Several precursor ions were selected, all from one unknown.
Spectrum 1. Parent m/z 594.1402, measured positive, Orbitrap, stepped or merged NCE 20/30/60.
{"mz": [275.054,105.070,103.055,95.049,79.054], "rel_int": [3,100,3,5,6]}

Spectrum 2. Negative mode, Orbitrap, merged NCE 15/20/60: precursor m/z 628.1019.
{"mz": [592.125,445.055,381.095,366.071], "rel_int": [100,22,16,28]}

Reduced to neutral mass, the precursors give 593.1329 from 594.1402 as [M+H]+; 593.1325 from 628.1019 as [M+Cl]-.
Identify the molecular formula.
C34H27NO5S2
Which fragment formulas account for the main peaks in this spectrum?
from the [M+Cl]- precursor, 592.125 C34H26NO5S2-; 381.095 C25H17O2S-
In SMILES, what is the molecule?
COc1ccc(C(=O)c2ccccc2-c2ccc3c(c2)S(=O)(=O)Cc2cc(C(=O)NCc4ccc(C)cc4)sc2-3)cc1
